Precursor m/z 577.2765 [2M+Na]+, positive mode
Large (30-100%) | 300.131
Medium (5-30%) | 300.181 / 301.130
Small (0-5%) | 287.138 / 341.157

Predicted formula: C14H19N3O3
Major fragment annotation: 300.131 C14H19N3NaO3+
Instrument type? Bruker timsTOF Pro 2
Energy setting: 20 eV
Collision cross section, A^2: 239.1
